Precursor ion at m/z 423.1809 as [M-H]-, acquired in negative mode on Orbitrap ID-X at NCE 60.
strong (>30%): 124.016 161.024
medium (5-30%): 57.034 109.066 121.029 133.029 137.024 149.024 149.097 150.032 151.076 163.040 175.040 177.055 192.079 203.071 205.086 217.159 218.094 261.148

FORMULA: C25H28O6
PRECURSOR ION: C25H27O6-
FRAGMENTS: 161.024 C9H5O3-, 149.024 C8H5O3-, 133.029 C8H5O2-
SMILES: CC(C)=CCc1c(O)c(CC=C(C)C)c2c(c1O)C(=O)C(c1ccc(O)cc1O)CO2
NAME: Orientanol E
MAIN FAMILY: Fabaceae
